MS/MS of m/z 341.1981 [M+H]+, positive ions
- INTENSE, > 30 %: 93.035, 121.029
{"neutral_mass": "340.1899", "candidate_formulas": "C16H25FN4O3 (-0.7 ppm), C19H24N4O2 (+2.6 ppm), C16H25F5N2 (-8.7 ppm), C24H24N2 (-9.2 ppm), C12H29N4O5P (+9.6 ppm); 37 CHNOPSFCl formulas within 10 ppm", "formula": "C19H24N4O2", "precursor_ion": "C19H25N4O2+", "fragments": "121.029 C7H5O2+, 93.035 C6H5O+", "groups": "amide, benzene ring, piperidine", "smiles": "CCCOc1ccc(C(=O)N2CCC(Nc3cccnn3)CC2)cc1", "instrument": "Bruker timsTOF Pro 2", "collision_energy": "60 eV", "ccs": "187.9"}
